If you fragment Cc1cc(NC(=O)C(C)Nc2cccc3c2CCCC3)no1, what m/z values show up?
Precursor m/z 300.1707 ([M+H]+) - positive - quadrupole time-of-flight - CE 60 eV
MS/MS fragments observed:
strong (over 30%) at m/z 130.0657	144.0814	145.0888.
medium (5 to 30%) at m/z 91.0546	106.0662	115.0547	116.0625	117.0581	118.0656	119.0733	128.0620	129.0702	132.0814	158.0974	159.1046	174.1282.
weak (up to 5%) at m/z 105.0700	127.0550	143.0732	147.1031.
CCS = 173.4
